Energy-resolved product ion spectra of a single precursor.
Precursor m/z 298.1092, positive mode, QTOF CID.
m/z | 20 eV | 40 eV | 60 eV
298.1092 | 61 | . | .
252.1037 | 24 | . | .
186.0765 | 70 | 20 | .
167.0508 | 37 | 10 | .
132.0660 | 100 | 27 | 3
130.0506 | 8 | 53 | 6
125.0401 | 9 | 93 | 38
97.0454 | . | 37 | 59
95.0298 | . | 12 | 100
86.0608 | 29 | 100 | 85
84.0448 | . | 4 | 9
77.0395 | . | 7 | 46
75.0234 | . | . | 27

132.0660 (C5H10NO3+) rules the low-energy spectrum, and 95.0298 (C6H4F+) rules the high-energy one.
{"adduct": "[M+H]+", "formula": "C14H16FNO5", "smiles": "O=C(O)C1CN(C(=O)CCOc2ccccc2F)CCO1"}
